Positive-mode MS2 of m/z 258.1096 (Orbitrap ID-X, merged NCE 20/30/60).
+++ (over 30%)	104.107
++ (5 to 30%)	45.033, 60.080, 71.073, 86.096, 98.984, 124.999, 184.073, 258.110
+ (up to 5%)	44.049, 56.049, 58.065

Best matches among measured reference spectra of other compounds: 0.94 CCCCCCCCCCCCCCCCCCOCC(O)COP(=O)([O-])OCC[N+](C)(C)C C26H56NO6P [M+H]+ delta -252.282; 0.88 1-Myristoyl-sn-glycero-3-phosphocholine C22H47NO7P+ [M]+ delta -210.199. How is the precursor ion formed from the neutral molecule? [M]+. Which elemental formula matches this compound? C8H21NO6P+. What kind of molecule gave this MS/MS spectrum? Glycerophosphocholines. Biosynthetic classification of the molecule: Fatty acids / Glycerophospholipids. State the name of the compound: Choline Alfoscerate. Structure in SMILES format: C[N+](C)(C)CCOP(=O)(O)OCC(O)CO.
